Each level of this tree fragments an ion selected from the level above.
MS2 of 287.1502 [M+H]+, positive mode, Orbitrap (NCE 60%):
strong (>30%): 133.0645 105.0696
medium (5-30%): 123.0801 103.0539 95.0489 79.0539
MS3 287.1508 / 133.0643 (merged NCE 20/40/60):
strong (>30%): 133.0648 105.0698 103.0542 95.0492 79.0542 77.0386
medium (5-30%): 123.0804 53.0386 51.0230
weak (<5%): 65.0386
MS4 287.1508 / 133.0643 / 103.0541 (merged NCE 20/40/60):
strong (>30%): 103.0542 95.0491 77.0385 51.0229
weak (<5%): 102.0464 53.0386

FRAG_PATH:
C15H19N4O2+, minus C6H10N4O gives C9H9O+, minus CH2O gives C8H7+
formula	C15H18N4O2
smiles	c1cc(C)cc(C(=O)N2CC(n3cc(CO)nn3)C2)c1C
